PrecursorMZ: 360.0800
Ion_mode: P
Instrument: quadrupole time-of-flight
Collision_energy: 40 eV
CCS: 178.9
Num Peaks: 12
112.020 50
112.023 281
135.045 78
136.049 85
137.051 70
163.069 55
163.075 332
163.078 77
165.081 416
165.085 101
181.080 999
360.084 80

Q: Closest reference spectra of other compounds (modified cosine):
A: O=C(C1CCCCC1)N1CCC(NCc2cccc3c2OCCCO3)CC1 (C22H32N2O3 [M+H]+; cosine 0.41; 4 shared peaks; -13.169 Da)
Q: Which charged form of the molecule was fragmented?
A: [M+Na]+
Q: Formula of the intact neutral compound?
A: C15H19N3O2S2
Q: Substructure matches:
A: ester, tertiary amine, pyrrolidine, thiazole
Q: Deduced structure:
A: CCOC(=O)c1csc(C2CCCN2Cc2csc(C)n2)n1
